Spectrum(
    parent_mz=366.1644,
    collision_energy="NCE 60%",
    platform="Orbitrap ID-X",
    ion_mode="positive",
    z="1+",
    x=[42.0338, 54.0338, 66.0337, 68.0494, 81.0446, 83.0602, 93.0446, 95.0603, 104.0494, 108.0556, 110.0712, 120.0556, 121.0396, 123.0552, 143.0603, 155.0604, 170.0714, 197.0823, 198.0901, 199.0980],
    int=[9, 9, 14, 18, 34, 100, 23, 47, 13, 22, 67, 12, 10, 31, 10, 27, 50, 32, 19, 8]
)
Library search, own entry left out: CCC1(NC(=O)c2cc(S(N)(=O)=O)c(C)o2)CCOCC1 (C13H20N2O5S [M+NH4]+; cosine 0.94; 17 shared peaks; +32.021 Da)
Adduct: [M+Na]+
So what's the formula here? C16H21N7O2
What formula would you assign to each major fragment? 110.0712 C5H8N3+; 95.0603 C5H7N2+; 83.0602 C4H7N2+
Mass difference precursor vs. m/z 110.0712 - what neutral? C11H13N4NaO2
